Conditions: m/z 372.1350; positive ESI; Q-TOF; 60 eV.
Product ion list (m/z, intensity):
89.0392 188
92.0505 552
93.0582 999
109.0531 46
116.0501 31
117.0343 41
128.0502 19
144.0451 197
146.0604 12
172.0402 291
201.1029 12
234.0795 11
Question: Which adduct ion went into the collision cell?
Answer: [M+H]+
Question: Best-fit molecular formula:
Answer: C22H17N3O3
Question: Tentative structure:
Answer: O=C(Nc1cccc(OCc2cccnc2)c1)c1c[nH]c(=O)c2ccccc12
